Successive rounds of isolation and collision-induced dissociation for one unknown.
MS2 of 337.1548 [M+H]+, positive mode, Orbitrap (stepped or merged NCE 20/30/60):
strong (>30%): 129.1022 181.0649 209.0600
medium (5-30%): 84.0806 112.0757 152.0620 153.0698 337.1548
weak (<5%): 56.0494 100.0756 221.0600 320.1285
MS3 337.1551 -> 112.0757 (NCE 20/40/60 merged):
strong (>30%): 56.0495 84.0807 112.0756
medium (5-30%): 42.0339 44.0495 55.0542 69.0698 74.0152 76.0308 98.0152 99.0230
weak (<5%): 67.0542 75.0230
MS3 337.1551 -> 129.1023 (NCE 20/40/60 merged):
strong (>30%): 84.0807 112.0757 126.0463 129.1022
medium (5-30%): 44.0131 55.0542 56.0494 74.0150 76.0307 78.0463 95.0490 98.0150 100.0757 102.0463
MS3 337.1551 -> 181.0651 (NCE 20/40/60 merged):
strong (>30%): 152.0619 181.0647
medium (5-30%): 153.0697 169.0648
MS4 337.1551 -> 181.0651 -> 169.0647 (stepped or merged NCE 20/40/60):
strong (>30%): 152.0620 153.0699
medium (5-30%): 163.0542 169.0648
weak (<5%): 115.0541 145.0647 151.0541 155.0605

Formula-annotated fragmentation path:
C20H21N2O3+ -(C14H11NO2)-> C6H10NO+
C20H21N2O3+ -(C14H8O2)-> C6H13N2O+
C20H21N2O3+ -(C7H12N2O2)-> C13H9O+ -(C)-> C12H9O+
Which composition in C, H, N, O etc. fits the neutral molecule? C20H20N2O3. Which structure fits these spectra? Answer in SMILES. NC(=O)C1CCCN(C(=O)Cc2cc3c(ccc4ccccc43)o2)C1.
